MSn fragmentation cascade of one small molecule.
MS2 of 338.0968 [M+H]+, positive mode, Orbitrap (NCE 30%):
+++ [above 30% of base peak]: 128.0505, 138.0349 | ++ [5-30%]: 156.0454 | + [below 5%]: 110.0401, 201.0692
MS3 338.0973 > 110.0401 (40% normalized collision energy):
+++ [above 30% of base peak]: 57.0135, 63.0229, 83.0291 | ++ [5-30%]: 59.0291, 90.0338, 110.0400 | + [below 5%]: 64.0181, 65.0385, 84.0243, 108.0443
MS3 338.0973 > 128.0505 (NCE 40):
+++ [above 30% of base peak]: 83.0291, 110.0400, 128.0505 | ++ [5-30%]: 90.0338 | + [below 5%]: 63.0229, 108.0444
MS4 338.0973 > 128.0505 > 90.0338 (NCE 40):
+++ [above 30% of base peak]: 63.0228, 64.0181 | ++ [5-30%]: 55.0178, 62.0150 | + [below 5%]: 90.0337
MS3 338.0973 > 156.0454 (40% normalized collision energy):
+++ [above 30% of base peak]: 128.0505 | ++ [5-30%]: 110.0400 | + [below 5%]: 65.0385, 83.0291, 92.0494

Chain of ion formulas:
C15H17FN3O3S+ -(C9H12N2O3S)-> C6H5FN+
formula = C15H16FN3O3S
smiles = CN(C)S(=O)(=O)c1cccc(NC(=O)Cc2ccc(F)cn2)c1
